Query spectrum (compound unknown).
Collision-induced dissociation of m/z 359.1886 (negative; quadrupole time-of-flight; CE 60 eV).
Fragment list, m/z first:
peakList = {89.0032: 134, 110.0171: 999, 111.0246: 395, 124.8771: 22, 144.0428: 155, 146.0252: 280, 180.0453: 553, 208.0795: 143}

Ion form [M-H]-; neutral M computed as 359.1886 + 1.0073 = 360.1959.
Formula: C19H25FN4O2, -0.8 ppm, RDBE 9 (one of 49 candidates at 10 ppm).
Going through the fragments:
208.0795 C11H11FNO2-, loss of C8H13N3
146.0252 C8H4NO2-, loss of C11H20FN3
89.0032 C6HO-, loss of C13H23FN4O
Each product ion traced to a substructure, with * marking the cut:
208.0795 *CC(*)CN(C)C(=O)c1ccc(O)cc1F
146.0252 *c1cc(O)ccc1C(=O)N(*)C
89.0032 *c1ccc(O)cc1*
Assigned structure Oc1ccc(C(=O)N(C)CC2CCCN(C)C2c2ccnn2C)c(F)c1; molecular formula C19H25FN4O2.
